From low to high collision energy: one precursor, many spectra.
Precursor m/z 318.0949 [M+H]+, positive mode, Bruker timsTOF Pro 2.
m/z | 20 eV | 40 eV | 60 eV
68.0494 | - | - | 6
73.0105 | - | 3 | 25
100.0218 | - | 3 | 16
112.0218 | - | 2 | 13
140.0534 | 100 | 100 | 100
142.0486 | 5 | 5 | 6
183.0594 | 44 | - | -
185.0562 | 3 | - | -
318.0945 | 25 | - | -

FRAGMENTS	183.0594 C8H11N2OS+, 140.0534 C7H10NS+, 100.0218 C4H6NS+, 73.0105 C3H5S+
FORMULA	C12H19N3O3S2
SMILES	CC(C)(NC(=O)N1CCS(=O)(=O)CC1)c1nc(C)cs1
